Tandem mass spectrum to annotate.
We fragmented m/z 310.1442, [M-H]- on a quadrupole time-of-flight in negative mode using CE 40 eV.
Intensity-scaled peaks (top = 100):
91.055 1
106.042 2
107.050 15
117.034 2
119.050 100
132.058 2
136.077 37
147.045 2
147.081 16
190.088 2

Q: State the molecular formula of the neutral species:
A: C19H21NO3
Q: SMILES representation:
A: c12ccccc1C(C)(C(=O)NCCc1ccccc1O)CCO2
